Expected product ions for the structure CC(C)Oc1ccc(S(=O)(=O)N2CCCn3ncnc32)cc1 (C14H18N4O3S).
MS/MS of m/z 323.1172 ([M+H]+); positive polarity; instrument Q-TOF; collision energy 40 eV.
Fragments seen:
- MAJOR (over 30%): 123.067 [C5H7N4+] 124.075
- MODERATE (5 to 30%): 93.034 [C6H5O+] 97.064 109.051 [C4H5N4+] 156.996 [C6H5O3S+] 281.071 [C11H13N4O3S+]
- MINOR (up to 5%): 82.040 [C3H4N3+] 84.056 [C3H6N3+] 96.056 [C4H6N3+] 109.029 323.117 [C14H19N4O3S+]
